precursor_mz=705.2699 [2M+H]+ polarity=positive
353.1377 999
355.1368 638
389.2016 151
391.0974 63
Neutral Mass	352.1302
Formula	C16H21ClN4O3
Fragments	353.1377 C16H22ClN4O3+
Instrument	Bruker timsTOF Pro 2
Collision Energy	20 eV
Ccs	251.6
